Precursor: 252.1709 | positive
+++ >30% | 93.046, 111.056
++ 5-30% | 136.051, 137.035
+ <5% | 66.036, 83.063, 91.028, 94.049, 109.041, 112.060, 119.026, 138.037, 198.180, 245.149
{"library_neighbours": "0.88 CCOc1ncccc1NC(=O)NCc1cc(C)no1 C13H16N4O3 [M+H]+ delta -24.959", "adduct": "[M+H]+", "formula": "C13H21N3O2", "groups": "urea, pyridine", "smiles": "CC(C)Oc1ncccc1NC(=O)NC(C)(C)C", "instrument": "Bruker timsTOF Pro 2", "collision_energy": "40 eV", "ccs": "238.5"}
